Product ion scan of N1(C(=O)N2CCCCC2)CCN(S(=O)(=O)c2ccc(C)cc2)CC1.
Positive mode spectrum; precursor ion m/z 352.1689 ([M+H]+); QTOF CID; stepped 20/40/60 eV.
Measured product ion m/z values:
peak 112.0761 999 | peak 352.1688 212 | peak 69.0700 127 | peak 91.0544 55 | peak 267.0808 31 | peak 84.0808 27
Ion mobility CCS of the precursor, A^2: 180.5
